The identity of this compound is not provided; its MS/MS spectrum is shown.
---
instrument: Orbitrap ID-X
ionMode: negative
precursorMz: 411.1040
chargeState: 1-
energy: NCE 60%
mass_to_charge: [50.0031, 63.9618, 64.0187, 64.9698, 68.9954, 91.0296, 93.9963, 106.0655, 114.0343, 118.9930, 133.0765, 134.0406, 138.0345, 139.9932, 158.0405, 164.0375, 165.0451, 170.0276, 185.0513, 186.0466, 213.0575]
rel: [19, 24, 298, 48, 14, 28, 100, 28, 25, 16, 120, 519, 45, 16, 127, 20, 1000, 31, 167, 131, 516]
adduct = [M-H]-
formula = C19H17FN6O2S
smiles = c12ccc(NCc3ccc(S(=O)(=O)NC)cc3)nn1c(-c1ccccc1F)nn2
